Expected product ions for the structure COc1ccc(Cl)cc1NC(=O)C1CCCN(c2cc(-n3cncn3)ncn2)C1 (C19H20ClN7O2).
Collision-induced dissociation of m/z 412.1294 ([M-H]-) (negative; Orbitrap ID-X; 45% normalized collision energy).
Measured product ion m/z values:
over 30%:
187.073	167.985	140.998
5 to 30%:
243.099	229.120	206.037	161.057	156.021
up to 5%:
160.062
